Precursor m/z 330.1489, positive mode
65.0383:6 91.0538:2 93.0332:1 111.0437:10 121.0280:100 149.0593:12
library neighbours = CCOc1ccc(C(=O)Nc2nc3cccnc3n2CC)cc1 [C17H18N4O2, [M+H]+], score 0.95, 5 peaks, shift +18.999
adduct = [M+H]+
formula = C19H20FNO3
fragments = 149.0593 C9H9O2+; 121.0280 C7H5O2+; 65.0383 C5H5+
smiles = CCOc1ccc(C(=O)N2CCOC(c3cccc(F)c3)C2)cc1
instrument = Orbitrap ID-X
collision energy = 60% (normalized)
